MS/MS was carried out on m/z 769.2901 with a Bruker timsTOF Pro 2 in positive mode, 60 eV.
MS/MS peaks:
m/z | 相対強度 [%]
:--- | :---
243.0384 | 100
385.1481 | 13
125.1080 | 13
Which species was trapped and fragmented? [2M+H]+. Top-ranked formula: C17H19F3N4O3. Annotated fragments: 385.1481 C17H20F3N4O3+; 125.1080 C7H13N2+. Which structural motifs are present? amide; benzene ring; pyrrolidine; imidazole; trifluoromethyl. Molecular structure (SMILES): CNC(=O)C1(C)CCN(C(=O)c2ccc3c(c2)[nH]c(=O)n3CC(F)(F)F)C1.
